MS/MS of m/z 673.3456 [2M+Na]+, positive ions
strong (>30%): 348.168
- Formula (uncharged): C19H23N3O2
- RDBE: 10
- Which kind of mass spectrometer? Bruker timsTOF Pro 2
- Collision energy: stepped 20/40/60 eV
- CCS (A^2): 258.2
